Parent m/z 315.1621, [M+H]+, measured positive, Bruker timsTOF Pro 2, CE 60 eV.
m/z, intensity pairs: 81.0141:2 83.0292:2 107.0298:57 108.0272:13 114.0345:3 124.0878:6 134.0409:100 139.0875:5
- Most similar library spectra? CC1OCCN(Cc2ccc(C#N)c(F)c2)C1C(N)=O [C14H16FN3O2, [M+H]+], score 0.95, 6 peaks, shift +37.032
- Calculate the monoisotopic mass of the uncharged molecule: 314.1543
- Molecular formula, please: C17H19FN4O
- What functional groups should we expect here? tertiary amine, nitrile, benzene ring, piperidine, aryl fluoride
- Connectivity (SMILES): Cc1nnc(C2CCCN(Cc3ccc(F)c(C#N)c3)C2C)o1
- Which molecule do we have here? 2-fluoro-5-{[(2S,3S)-2-methyl-3-(5-methyl-1,3,4-oxadiazol-2-yl)piperidin-1-yl]methyl}benzonitrile
